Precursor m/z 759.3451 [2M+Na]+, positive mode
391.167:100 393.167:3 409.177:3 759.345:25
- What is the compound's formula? C18H28N2O4S
- Instrument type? Bruker timsTOF Pro 2
- CE: 20 eV
- CCS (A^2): 255.2
